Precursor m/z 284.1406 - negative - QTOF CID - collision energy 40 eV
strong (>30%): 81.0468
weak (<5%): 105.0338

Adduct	[M-H]-
Formula	C16H19N3O2
Smiles	O=C(Cc1ccn[nH]1)NCC1CCOC1c1ccccc1
